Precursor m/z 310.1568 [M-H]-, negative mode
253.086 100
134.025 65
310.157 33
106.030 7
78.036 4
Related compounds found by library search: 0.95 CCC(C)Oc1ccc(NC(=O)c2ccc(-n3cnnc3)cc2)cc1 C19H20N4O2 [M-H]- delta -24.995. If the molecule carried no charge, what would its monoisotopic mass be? 311.1634. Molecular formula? C18H21N3O2. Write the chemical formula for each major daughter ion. 253.086 C14H11N3O2-, 134.025 C7H4NO2-, 106.030 C6H4NO-, 78.036 C5H4N-. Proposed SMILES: CCC(C)Oc1ccc(NC(=O)c2ccnc(C3CC3)n2)cc1. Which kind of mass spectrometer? Bruker timsTOF Pro 2. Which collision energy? 20/40/60 eV combined. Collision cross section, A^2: 189.2.
